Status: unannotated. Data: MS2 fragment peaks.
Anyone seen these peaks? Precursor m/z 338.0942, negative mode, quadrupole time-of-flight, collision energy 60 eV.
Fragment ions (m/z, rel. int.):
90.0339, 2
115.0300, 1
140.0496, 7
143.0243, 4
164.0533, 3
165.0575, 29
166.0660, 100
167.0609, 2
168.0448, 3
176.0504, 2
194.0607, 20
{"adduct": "[M-H]-", "formula": "C21H13N3O2", "name": "N-(2-cyanophenyl)-2-(furan-2-yl)quinoline-4-carboxamide", "smiles": "N#Cc1ccccc1NC(=O)c1cc(-c2ccco2)nc2ccccc12"}
